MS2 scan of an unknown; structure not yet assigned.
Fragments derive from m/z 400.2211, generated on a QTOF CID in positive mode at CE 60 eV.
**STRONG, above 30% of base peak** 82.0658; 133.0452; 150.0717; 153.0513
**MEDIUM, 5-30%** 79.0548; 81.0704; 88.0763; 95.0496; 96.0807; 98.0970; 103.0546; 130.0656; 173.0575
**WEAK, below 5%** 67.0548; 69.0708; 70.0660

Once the [M+H]+ adduct is accounted for, M = 400.2211 - 1.0073 = 399.2138 Da.
64 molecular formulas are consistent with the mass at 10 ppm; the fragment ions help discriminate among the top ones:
C15H26FN9O3 -1.1 ppm, 98%
C20H28F3N3O2 +1.2 ppm, 100%
C18H25N9O2 +1.8 ppm, 100%
C23H27F2N3O +4.0 ppm, 100%
C20H31F2N3OS -4.4 ppm, 100%
Tied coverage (C20H28F3N3O2 / C18H25N9O2). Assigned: C20H28F3N3O2 | +1.2 ppm | RDBE 7
Top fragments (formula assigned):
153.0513 C9H7F2+, loss of C11H22FN3O2
150.0717 C9H9FN+, loss of C11H20F2N2O2
133.0452 C9H6F+, loss of C11H23F2N3O2
130.0656 C9H8N+, loss of C11H21F3N2O2
98.0970 C6H12N+, loss of C14H17F3N2O2
95.0496 C6H7O+, loss of C14H22F3N3O
88.0763 C4H10NO+, loss of C16H19F3N2O
82.0658 C5H8N+, loss of C15H21F3N2O2
81.0704 C6H9+, loss of C14H20F3N3O2
Substructure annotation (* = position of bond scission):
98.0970 *N1CCC(*)(C)CC1
88.0763 *N1CCOCC1
Taken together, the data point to 4-methyl-4-(morpholin-4-yl)-N-{1-[2-(trifluoromethyl)phenyl]ethyl}piperidine-1-carboxamide (C20H28F3N3O2; CC(NC(=O)N1CCC(C)(N2CCOCC2)CC1)c1ccccc1C(F)(F)F).
